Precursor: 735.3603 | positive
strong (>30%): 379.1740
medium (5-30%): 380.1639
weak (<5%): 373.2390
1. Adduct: [2M+Na]+
2. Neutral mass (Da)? 356.1848
3. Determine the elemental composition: C19H24N4O3
4. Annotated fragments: 379.1740 C19H24N4NaO3+
5. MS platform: Bruker timsTOF Pro 2
6. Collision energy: 20 eV
7. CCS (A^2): 285.9
